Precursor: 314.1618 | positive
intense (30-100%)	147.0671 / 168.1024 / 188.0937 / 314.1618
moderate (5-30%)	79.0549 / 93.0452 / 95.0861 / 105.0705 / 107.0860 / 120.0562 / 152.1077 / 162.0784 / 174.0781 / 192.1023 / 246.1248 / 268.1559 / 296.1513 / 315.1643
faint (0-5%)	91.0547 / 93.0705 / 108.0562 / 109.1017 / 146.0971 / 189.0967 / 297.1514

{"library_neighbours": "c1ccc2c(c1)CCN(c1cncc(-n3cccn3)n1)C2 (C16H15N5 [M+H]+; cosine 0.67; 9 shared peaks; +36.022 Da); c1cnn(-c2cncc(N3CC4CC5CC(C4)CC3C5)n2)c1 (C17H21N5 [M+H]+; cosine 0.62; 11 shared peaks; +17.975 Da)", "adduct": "[M+H]+", "neutral_mass": "313.1539", "candidate_formulas": "C11H22F3N5S (-0.9 ppm), C16H19N5O2 (+2.1 ppm), C15H23NO6 (+6.3 ppm), C12H25ClFN3O3 (-7.4 ppm); 28 CHNOPSFCl formulas within 10 ppm", "formula": "C16H19N5O2", "rdbe": "10", "smiles": "C1C2CCC(CN(c3cncc(-n4cccn4)n3)C2)C1C(=O)O", "name": "3-[6-(1H-pyrazol-1-yl)pyrazin-2-yl]-3-azabicyclo[3.2.2]nonane-6-carboxylic acid", "instrument": "Bruker timsTOF Pro 2", "collision_energy": "40 eV", "ccs": "172.4"}
